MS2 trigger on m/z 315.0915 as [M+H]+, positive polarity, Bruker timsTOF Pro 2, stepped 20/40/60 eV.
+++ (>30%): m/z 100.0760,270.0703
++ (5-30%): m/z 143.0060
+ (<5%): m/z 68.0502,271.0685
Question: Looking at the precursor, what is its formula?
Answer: C14H17ClFN2O3+
Question: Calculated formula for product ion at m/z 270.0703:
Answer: C13H14ClFNO2+
Question: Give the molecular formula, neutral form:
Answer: C14H16ClFN2O3
Question: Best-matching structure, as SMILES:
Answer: COC1CC(C(N)=O)N(C(=O)Cc2c(F)cccc2Cl)C1
